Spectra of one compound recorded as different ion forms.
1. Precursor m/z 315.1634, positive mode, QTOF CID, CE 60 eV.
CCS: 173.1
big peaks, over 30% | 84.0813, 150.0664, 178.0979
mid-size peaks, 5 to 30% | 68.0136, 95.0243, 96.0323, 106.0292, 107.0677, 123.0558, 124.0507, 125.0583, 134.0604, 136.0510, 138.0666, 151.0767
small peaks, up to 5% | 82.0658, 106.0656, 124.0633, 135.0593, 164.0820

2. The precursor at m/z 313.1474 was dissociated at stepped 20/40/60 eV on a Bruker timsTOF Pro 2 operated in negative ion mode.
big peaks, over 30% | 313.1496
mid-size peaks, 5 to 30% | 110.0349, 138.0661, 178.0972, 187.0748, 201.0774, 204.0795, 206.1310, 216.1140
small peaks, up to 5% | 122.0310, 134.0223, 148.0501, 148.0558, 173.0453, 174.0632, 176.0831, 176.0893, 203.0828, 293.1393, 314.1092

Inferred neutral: 314.1561 from 315.1634 as [M+H]+, 314.1547 from 313.1474 as [M-H]-
formula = C14H20F2N4O2
fragments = from the [M-H]- precursor, 216.1140 C12H14N3O-; 204.0795 C10H10N3O2-; 178.0972 C9H12N3O-; 138.0661 C6H8N3O-; 110.0349 C4H4N3O-
smiles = CCOc1cc(N2CCCCC2C(=O)NCC(F)F)ncn1
